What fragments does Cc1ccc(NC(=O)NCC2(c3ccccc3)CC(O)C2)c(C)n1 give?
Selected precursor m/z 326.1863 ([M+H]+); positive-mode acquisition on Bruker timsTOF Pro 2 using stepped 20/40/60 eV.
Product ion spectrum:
mz,intensity,formula
121.0768,9,C7H9N2+
123.0925,7,C7H11N2+
149.0718,100,C8H9N2O+
178.1229,4,C11H16NO+
326.1866,16,C19H24N3O2+
CCS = 183.4
